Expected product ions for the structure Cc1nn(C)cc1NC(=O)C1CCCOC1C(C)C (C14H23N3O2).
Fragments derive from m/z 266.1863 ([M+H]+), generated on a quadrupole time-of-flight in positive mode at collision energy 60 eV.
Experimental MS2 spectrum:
68.050 = 300 "C4H6N+"
69.045 = 660
78.035 = 166 "C5H4N+"
79.055 = 236 "C6H7+"
81.045 = 474 "C4H5N2+"
81.070 = 165 "C6H9+"
83.060 = 170 "C4H7N2+"
95.049 = 170 "C6H7O+"
95.061 = 929 "C5H7N2+"
96.068 = 587 "C5H8N2+"
97.040 = 406
110.072 = 860 "C5H8N3+"
111.079 = 296 "C7H11O+"
121.041 = 179 "C6H5N2O+"
123.043 = 327 "C7H7O2+"
138.067 = 999 "C6H8N3O+"
Ion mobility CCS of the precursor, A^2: 169.4
